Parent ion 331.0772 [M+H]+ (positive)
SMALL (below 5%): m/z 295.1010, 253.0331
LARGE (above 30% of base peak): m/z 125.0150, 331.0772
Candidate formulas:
C16H15ClN4S (-2.0 ppm), C17H10N6S (+3.5 ppm), C9H11F5N6S (+4.0 ppm); 45 CHNOPSFCl formulas within 5 ppm
Determine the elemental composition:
C16H15ClN4S
Ring/double-bond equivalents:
11
Output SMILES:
Cc1cc(C)n(-c2nccnc2SCc2ccc(Cl)cc2)n1
Which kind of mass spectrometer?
Orbitrap ID-X
Collision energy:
20% (normalized)
